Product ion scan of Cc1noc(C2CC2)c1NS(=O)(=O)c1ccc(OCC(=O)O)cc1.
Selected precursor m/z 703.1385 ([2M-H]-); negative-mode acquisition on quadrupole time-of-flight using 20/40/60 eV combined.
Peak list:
93.0333,8%;
156.9963,11%;
215.0026,4%;
229.0984,3%;
293.0600,100%;
351.0656,100%
